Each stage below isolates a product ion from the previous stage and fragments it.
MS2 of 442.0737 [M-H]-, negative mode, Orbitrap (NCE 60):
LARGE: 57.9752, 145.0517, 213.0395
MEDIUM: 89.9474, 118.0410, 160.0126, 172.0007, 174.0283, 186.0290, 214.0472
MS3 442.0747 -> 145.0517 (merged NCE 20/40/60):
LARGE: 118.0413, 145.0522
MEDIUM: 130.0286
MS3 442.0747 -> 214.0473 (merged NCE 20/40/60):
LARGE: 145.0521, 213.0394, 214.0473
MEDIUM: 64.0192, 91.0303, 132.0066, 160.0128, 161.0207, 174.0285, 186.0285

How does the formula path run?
C16H15F3N7OS2- -(C9H10F3N3OS2)-> C7H5N4-
Neutral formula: C16H16F3N7OS2
Connectivity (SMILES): CCC(=O)N(c1nnc(Sc2nn3c(C(F)(F)F)nnc3c(C)c2C)s1)C1CC1
